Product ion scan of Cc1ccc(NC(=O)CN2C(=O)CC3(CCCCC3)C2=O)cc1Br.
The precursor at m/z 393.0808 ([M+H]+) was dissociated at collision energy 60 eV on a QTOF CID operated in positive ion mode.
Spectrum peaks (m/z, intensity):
strong (>30%): 95.0857 [C7H11+] 109.1015 [C8H13+]
medium (5-30%): 67.0544 [C5H7+] 79.0543 [C6H7+] 81.0700 [C6H9+] 93.0700 [C7H9+] 109.0650 [C7H9O+] 110.0994 123.0811 [C8H11O+] 152.1075 [C9H14NO+]
weak (<5%): 107.0858 [C8H11+] 124.1125 [C8H14N+]
CCS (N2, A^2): 187.2
